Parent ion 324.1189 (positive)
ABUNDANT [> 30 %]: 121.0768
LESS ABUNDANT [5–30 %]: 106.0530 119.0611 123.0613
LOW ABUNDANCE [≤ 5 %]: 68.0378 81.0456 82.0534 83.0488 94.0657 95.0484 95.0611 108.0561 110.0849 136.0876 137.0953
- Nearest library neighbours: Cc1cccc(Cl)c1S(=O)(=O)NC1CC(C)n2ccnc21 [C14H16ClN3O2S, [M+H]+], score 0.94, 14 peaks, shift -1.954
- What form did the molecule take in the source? [M+H]+
- What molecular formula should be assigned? C15H18FN3O2S
- Suggested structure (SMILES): Cc1cc(F)cc(C)c1S(=O)(=O)NC1CC(C)n2ccnc21
- Instrument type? Bruker timsTOF Pro 2
- Energy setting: 40 eV
- CCS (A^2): 171.5
